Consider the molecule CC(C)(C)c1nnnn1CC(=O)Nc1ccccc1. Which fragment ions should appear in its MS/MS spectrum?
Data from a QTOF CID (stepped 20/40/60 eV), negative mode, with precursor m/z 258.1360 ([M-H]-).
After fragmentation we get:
#M/Z,rel_int
92.050,3
97.077,12
99.080,6
125.083,71
139.099,100
173.059,4
230.130,3
258.136,64
Ion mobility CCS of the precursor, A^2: 193.1
